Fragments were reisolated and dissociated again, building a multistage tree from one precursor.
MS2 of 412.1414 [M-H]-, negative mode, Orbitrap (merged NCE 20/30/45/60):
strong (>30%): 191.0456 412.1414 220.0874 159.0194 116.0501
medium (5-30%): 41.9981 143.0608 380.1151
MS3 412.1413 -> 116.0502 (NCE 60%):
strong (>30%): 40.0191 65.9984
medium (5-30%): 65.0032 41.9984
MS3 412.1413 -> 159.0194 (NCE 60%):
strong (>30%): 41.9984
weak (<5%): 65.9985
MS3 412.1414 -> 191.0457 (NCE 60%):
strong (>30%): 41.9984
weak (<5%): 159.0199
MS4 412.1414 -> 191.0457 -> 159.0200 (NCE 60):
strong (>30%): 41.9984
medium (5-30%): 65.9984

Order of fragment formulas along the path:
C23H18N5O3- -(C15H12N4O3)-> C8H6N-
C23H18N5O3- -(C15H15N3O)-> C8H3N2O2-
C23H18N5O3- -(C14H11N3)-> C9H7N2O3- -(CH4O)-> C8H3N2O2-
Predicted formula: C23H19N5O3. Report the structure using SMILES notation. COC(=O)Nc1ccc(NC(=O)c2cn(-c3ccccc3)nc2-c2cccnc2)cc1.
